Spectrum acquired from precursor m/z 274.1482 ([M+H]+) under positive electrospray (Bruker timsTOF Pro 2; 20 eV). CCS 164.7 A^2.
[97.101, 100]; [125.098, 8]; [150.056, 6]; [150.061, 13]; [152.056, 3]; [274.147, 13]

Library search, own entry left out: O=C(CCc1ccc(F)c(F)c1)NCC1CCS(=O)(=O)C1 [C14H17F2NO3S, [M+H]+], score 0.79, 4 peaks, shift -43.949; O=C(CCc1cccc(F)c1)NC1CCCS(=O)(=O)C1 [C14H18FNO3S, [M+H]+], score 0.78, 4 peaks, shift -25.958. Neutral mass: 273.1399. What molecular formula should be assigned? C13H23NO3S. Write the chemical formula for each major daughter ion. 150.061 C5H12NO2S+, 125.098 C8H13O+, 97.101 C7H13+. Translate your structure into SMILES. O=C(NC1CCCS(=O)(=O)C1)C1CCCCCC1.
